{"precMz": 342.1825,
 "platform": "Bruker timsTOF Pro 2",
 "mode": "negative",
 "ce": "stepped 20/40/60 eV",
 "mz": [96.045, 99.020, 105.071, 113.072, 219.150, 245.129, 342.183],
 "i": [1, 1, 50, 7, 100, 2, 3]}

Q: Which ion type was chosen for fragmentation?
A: [M-H]-
Q: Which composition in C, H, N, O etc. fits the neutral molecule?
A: C19H25N3O3
Q: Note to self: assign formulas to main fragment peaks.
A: 219.150 C13H19N2O-; 113.072 C5H9N2O-; 105.071 C8H9-
Q: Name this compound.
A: 2-({[(furan-2-yl)methyl]carbamoyl}amino)-N-[2-methyl-1-(2-methylphenyl)propan-2-yl]acetamide
Q: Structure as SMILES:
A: C(NC(=O)NCC(=O)NC(C)(C)Cc1ccccc1C)c1ccco1
